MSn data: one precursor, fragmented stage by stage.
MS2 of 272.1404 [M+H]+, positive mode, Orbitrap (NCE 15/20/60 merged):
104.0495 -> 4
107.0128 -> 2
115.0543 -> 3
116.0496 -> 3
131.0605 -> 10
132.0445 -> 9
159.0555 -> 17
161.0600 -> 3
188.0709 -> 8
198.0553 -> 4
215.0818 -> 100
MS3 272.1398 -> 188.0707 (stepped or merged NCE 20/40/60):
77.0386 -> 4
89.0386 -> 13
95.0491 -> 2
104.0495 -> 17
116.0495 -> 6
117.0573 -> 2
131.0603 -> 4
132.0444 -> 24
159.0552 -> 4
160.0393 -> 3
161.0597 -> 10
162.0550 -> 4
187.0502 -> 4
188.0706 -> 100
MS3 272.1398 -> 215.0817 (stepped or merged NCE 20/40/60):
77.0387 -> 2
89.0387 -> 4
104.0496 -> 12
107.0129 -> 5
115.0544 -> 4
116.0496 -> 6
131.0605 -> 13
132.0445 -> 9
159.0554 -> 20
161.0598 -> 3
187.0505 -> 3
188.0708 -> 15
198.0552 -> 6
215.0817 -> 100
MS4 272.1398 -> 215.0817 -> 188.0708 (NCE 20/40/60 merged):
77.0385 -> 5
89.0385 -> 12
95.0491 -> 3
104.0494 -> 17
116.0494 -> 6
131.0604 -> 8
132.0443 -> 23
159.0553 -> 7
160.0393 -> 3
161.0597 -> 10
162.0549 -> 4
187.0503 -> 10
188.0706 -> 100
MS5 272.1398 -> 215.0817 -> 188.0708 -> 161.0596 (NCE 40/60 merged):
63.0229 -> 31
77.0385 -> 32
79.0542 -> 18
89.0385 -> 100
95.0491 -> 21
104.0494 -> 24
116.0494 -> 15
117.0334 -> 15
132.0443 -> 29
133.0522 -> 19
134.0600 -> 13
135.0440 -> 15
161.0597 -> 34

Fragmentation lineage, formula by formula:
C15H18N3O2+ -(C3H7N)-> C12H11N2O2+ -(CHN)-> C11H10NO2+ -(CHN)-> C10H9O2+
formula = C15H17N3O2
smiles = c1cc2c(cc1-c1[nH]ncc1CNC1CC1)OCCO2
